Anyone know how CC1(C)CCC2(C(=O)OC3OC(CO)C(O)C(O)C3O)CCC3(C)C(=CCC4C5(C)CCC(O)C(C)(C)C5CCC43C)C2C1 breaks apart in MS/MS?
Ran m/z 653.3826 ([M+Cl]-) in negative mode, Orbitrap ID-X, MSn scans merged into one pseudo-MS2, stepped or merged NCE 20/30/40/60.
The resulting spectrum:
197.0213: 329, 407.3320: 46 C29H43O-, 455.3528: 999 C30H47O3-, 653.3818: 262
